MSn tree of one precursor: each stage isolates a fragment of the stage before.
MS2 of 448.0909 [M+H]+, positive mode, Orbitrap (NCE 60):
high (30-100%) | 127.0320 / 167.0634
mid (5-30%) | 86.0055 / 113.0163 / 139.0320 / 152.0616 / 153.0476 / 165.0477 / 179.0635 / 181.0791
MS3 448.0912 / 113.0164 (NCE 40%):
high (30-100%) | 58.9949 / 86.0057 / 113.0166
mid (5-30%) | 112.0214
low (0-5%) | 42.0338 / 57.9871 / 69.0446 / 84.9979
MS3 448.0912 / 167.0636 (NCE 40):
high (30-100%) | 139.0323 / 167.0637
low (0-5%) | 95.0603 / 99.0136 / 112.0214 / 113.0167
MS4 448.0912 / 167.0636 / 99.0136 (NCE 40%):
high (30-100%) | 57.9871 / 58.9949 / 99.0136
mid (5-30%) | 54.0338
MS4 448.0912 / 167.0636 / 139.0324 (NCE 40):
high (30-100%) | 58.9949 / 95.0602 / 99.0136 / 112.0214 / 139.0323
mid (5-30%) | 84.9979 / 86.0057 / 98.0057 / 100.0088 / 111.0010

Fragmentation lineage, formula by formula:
C21H23ClN3O2S2+, minus C17H18ClNO2S gives C4H5N2S+
C21H23ClN3O2S2+, minus C13H12ClNO2S gives C8H11N2S+, minus C4H6N gives C4H5NS+
C21H23ClN3O2S2+, minus C13H12ClNO2S gives C8H11N2S+, minus C2H4 gives C6H7N2S+
formula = C21H22ClN3O2S2
smiles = O=S(=O)(NCC1CCCN(c2nccs2)C1)c1cccc(-c2ccc(Cl)cc2)c1
